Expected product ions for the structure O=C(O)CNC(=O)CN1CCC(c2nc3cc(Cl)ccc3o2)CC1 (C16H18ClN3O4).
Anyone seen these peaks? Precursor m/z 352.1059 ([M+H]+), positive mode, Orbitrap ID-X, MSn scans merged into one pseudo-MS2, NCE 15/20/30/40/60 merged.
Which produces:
- +++, above 30% of base peak: 96.0807 / 206.0368 / 249.0789 / 352.1054
- ++, 5-30%: 166.0055
- +, below 5%: 53.0386 / 94.0651 / 98.9995 / 135.1167 / 143.0729 / 171.0679 / 191.0132 / 194.0368 / 204.0212
